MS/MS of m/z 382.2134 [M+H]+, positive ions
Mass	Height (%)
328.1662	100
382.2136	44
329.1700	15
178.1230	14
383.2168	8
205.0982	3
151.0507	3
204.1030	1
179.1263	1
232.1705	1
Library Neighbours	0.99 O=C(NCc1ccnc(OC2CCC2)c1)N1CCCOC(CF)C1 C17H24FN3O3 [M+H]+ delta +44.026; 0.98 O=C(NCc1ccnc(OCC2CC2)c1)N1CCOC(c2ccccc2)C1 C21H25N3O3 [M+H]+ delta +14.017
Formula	C22H27N3O3
Fragments	328.1662 C18H22N3O3+; 205.0982 C11H13N2O2+; 178.1230 C11H16NO+
Groups	urea, benzene ring, pyridine, morpholine
Smiles	O=C(NCc1ccnc(OCC2CC2)c1)N1CCOC(Cc2ccccc2)C1
Instrument	Bruker timsTOF Pro 2
Collision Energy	20 eV
Ccs	198.8
